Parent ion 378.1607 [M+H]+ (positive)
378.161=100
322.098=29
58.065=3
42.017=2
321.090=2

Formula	C22H20FN3O2
Smiles	c1cc(F)ccc1-c1nc2c(c(=O)c3ccccc3n2C)c(=O)n1CC(C)C
Instrument	Orbitrap ID-X
Collision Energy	NCE 20%
